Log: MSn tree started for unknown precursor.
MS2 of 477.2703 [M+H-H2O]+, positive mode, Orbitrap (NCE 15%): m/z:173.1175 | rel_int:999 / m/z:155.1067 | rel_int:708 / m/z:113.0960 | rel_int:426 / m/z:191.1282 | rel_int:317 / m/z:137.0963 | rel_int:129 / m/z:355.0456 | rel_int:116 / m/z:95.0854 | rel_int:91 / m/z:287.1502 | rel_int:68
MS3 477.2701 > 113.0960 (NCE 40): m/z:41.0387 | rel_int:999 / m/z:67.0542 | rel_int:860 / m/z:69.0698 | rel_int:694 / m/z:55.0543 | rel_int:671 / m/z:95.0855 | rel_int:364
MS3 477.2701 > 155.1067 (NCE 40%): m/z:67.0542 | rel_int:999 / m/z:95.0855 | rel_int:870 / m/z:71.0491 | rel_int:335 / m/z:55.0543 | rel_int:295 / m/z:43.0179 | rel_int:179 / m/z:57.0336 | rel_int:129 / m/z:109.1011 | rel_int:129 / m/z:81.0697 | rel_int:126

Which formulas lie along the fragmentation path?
C23H41O10+ -(C16H28O9)-> C7H13O+
C23H41O10+ -(C14H26O8)-> C9H15O2+
Top-ranked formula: C23H42O11. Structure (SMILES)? CCC(C)C(CC(O)CC(=O)O)OC(=O)CC(O)CC(OC1OC(CO)C(O)C1O)C(C)CC.
